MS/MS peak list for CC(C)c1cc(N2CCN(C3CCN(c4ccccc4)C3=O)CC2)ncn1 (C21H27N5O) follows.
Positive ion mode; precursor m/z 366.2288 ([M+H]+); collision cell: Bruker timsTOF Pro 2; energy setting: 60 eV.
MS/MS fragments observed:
DOMINANT, > 30 %:
106.066 [C7H8N+], 148.088 [C8H10N3+], 149.096, 150.103 [C8H12N3+], 164.119 [C9H14N3+]
INTERMEDIATE, 5–30 %:
122.084 [C7H10N2+], 123.092 [C7H11N2+], 136.088 [C7H10N3+], 136.100 [C8H12N2+], 137.108 [C8H13N2+], 147.079, 160.076 [C10H10NO+], 174.104 [C10H12N3+], 175.111, 190.135 [C11H16N3+]
Collision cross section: 192.3
